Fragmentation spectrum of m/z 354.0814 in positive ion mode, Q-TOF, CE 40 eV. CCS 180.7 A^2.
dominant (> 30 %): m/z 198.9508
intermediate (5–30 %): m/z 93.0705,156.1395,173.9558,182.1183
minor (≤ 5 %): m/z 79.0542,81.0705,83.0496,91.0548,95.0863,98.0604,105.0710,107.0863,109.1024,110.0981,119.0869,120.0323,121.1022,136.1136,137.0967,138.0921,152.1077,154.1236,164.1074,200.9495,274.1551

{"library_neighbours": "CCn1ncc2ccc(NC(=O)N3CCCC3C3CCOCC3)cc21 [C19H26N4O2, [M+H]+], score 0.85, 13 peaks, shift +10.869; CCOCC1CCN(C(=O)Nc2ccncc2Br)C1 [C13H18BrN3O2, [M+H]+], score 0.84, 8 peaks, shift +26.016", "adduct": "[M+H]+", "formula": "C15H20BrN3O2", "smiles": "c1nccc(NC(=O)N2CCC(C3CCOCC3)C2)c1Br"}
